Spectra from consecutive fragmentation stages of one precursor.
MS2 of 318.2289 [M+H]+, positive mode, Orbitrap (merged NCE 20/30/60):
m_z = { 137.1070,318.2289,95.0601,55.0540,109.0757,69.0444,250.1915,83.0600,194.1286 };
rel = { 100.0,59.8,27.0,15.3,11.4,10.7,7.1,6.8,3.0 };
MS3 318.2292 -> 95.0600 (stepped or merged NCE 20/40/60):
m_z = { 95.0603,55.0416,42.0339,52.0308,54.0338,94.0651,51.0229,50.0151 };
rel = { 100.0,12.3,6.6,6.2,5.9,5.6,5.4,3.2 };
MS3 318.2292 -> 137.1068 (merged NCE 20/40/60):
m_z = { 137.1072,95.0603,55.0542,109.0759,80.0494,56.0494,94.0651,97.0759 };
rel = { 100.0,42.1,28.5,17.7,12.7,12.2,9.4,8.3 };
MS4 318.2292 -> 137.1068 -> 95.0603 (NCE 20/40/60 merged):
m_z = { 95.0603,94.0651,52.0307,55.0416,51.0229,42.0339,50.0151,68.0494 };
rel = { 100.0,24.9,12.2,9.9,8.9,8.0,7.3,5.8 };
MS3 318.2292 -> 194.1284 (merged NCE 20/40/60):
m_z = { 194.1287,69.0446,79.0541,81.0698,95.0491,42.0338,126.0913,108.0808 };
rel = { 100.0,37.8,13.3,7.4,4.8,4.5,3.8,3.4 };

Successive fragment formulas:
C17H28N5O+ -(C12H21N3O)-> C5H7N2+
C17H28N5O+ -(C9H15N3O)-> C8H13N2+ -(C3H6)-> C5H7N2+
C17H28N5O+ -(C7H12N2)-> C10H16N3O+
Chemical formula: C17H27N5O. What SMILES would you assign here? CC(C)c1cnn(C)c1CNC1CC(Cn2ccnc2)CC1O.
